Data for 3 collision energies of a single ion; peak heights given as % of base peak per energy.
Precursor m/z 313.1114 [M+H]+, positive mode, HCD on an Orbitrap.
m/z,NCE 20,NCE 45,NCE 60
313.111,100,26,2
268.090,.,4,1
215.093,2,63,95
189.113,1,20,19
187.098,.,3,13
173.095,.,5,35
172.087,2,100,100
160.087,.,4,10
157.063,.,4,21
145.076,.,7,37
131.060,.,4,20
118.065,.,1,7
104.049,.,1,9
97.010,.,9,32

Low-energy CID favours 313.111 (C16H17N4OS+), whereas high-energy CID favours 172.087 (C10H10N3+).
FRAGMENTS	215.093 C11H11N4O+; 189.113 C10H13N4+; 187.098 C10H11N4+; 173.095 C10H11N3+; 172.087 C10H10N3+; 160.087 C9H10N3+; 157.063 C9H7N3+; 131.060 C8H7N2+
FORMULA	C16H16N4OS
SMILES	Cn1cc(-c2cncc(CNC(=O)Cc3ccsc3)c2)cn1
